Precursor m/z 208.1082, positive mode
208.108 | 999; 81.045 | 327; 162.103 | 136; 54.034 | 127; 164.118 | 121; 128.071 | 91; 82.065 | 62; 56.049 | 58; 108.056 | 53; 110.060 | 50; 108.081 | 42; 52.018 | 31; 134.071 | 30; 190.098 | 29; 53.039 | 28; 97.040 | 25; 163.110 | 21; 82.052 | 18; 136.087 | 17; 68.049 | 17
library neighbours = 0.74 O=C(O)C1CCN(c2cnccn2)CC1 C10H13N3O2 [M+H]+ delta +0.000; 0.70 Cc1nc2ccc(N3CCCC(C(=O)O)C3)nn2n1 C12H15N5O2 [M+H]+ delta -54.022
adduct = [M+H]+
formula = C10H13N3O2
fragments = 164.118 C9H14N3+; 162.103 C9H12N3+; 128.071 C6H10NO2+; 81.045 C4H5N2+; 54.034 C3H4N+
neutral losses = CO2 (carbon dioxide) to 164.118, CH2O2 (formic acid (or H2O + CO)) to 162.103
smiles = O=C(O)C1CCCN(c2cnccn2)C1
instrument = Orbitrap ID-X, MSn scans merged into one pseudo-MS2
collision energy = stepped or merged NCE 20/40/45/60
